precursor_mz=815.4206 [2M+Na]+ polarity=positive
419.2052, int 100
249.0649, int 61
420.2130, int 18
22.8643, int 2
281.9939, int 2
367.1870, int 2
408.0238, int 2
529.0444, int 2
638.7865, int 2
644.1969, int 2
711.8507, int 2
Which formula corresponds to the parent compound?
C22H28N4O3
Does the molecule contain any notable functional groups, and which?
tertiary amine, urea, benzene ring, pyridine, morpholine, pyrrolidine
Candidate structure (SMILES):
O=C(Nc1cccn(Cc2ccccc2)c1=O)N1CCC(CN2CCOCC2)C1
MS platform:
Bruker timsTOF Pro 2
Which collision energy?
40 eV
CCS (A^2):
277.7
